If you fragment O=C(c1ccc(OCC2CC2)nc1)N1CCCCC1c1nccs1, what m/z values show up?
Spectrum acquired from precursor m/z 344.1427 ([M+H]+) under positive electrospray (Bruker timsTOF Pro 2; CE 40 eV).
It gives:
strong (>30%): 122.0244
medium (5-30%): 84.0818 94.0294 176.0713
weak (<5%): 152.0536 169.0803
